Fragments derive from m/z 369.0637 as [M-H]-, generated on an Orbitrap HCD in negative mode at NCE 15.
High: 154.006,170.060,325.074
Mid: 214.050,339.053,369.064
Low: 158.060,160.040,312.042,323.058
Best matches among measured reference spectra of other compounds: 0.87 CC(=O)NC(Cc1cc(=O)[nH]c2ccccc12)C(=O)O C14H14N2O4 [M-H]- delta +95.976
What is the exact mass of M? 370.0720
Possible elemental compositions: C9H21ClFN2O8P (+0.5 ppm), C9H12F6N4O5 (-0.6 ppm), C12H11F5N4O4 (+2.5 ppm), C19H15ClN2O4 (-2.9 ppm), C19H21Cl2FS (-4.1 ppm); 82 CHNOPSFCl formulas within 5 ppm
Proposed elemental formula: C19H15ClN2O4
Fragment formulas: 325.074 C18H14ClN2O2-; 214.050 C12H8NO3-; 170.060 C11H8NO-; 154.006 C7H5ClNO-
Annotated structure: O=C(NC(Cc1cc(=O)[nH]c2ccccc12)C(=O)O)c1ccc(Cl)cc1
What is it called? rebamipide
